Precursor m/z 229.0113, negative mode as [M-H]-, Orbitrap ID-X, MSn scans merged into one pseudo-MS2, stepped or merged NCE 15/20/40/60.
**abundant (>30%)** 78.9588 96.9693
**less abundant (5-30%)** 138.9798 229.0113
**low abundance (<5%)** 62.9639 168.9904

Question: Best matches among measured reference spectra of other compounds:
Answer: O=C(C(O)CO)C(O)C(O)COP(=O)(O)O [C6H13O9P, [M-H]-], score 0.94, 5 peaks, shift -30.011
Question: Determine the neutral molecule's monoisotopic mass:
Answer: 230.0192
Question: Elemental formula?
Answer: C5H11O8P
Question: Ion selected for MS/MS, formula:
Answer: C5H10O8P-
Question: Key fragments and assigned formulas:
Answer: 138.9798 C2H4O5P-; 96.9693 H2O4P-; 78.9588 O3P-
Question: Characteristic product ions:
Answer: 96.9693 = dihydrogen phosphate, 78.9588 = metaphosphate
Question: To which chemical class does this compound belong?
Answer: Organic oxygen compounds > Organooxygen compounds > Carbohydrates and carbohydrate conjugates
Question: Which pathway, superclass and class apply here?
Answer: Carbohydrates; Saccharides; Monosaccharides
Question: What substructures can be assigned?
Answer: aldehyde, alcohol, phosphate
Question: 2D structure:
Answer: O=CC(O)C(O)C(O)COP(=O)(O)O
Question: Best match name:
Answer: ribose-5-phosphate
Question: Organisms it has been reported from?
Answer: Escherichia coli
